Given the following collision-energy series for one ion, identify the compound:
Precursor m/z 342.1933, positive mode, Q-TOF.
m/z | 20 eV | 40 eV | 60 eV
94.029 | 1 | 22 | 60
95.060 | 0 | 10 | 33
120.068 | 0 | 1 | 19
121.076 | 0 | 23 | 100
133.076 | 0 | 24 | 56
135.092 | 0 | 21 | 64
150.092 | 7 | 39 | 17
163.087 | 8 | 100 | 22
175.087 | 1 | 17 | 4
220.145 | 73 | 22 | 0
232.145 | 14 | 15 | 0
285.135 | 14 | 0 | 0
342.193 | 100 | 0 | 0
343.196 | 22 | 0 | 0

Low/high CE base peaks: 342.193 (C18H24N5O2+) / 121.076 (C7H9N2+).
Question: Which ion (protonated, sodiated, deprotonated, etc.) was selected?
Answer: [M+H]+
Question: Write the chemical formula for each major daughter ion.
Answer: 285.135 C15H17N4O2+, 232.145 C13H18N3O+, 220.145 C12H18N3O+, 175.087 C10H11N2O+, 163.087 C9H11N2O+, 150.092 C9H12NO+, 135.092 C8H11N2+, 133.076 C8H9N2+
Question: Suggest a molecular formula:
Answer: C18H23N5O2
Question: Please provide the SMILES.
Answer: Cn1ccnc1C1C(CNC(=O)c2cc[nH]c2)CCC(=O)N1C1CC1
